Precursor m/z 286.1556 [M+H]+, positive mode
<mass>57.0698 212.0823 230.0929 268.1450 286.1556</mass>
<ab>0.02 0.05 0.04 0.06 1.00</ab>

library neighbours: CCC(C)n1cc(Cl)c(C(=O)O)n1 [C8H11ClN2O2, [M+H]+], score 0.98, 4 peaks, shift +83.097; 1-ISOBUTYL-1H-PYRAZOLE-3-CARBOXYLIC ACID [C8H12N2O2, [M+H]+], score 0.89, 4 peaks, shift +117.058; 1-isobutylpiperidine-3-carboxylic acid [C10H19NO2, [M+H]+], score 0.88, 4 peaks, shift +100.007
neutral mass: 285.1477
candidate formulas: C8H21ClFN7O (+1.1 ppm), C10H25Cl2N5 (-1.3 ppm), C13H20FN3O3 (-1.9 ppm), C16H19N3O2 (+2.1 ppm), C8H23N5O4S (+4.4 ppm); 11 CHNOPSFCl formulas within 5 ppm
formula: C16H19N3O2
diagnostic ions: 57.0698 = butyl cation
smiles: CC(C)(C)C(=O)Nc1ccc(-c2cc(CO)ccn2)cn1
name: N-[4-(hydroxymethyl)-[2,3'-bipyridin]-6'-yl]-2,2-dimethylpropanamide
instrument: Orbitrap ID-X
collision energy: 20% (normalized)
